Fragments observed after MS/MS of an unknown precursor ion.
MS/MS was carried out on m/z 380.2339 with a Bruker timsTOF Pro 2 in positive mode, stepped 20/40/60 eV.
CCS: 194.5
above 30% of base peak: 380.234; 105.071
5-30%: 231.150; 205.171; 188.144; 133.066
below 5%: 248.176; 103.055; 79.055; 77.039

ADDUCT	[M+H]+
FORMULA	C23H29N3O2
SMILES	Cc1ccccc1CN1CCC(NC(=O)NC2CCOc3ccccc32)CC1
